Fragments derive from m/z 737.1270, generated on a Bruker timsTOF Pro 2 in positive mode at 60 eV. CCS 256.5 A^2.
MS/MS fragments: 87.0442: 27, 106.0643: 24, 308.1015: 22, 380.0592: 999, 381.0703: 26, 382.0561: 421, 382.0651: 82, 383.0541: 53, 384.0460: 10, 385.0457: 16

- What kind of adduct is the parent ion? [2M+Na]+
- Candidate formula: C18H16ClN3OS
- Annotate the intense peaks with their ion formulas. 380.0592 C18H16ClN3NaOS+
- Substructures: amide; benzene ring; pyridine; thiazole; aryl chloride
- Compound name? 2-(4-chlorophenyl)-N-methyl-N-[2-(pyridin-2-yl)ethyl]-1,3-thiazole-4-carboxamide
- What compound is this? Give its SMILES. CN(CCc1ccccn1)C(=O)c1csc(-c2ccc(Cl)cc2)n1
